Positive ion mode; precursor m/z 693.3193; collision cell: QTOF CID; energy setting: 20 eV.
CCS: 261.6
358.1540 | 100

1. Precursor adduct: [2M+Na]+
2. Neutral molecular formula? C17H22FN3O3
3. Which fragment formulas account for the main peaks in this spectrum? 358.1540 C17H22FN3NaO3+
